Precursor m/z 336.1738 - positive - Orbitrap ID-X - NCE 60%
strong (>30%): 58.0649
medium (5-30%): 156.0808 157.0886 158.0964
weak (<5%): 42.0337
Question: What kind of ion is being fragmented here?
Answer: [M+H]+
Question: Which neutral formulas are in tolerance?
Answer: C16H27ClFNO3 (+0.5 ppm), C17H25N3O2S (-0.7 ppm), C14H23F2N3O4 (+2.6 ppm), C10H25N9S2 (-2.7 ppm); 16 CHNOPSFCl formulas within 5 ppm
Question: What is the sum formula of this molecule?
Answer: C17H25N3O2S
Question: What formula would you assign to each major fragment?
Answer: 157.0886 C11H11N+; 156.0808 C11H10N+; 58.0649 C3H8N+
Question: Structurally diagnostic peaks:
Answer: 58.0649 = dimethyliminium
Question: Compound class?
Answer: Indoles and derivatives / Tryptamines and derivatives
Question: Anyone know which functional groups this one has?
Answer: tertiary amine; sulfonamide; benzene ring; indole; pyrrolidine
Question: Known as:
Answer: Almotriptan
Question: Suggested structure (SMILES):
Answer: CN(C)CCc1c[nH]c2ccc(CS(=O)(=O)N3CCCC3)cc12
